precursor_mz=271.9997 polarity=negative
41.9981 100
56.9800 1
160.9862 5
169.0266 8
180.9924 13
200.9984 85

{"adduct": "[M-H]-", "formula": "C11H6F3NO2S", "fragments": "200.9984 C9H4F3S-, 180.9924 C9H3F2S-, 169.0266 C9H4F3-, 160.9862 C9H2FS-, 41.9981 CNO-", "groups": "imide, thioether, benzene ring, trifluoromethyl", "smiles": "O=C1NC(=O)C(=Cc2cccc(C(F)(F)F)c2)S1", "name": "TCS-PIM-1-4a", "instrument": "Orbitrap ID-X", "collision_energy": "NCE 60"}
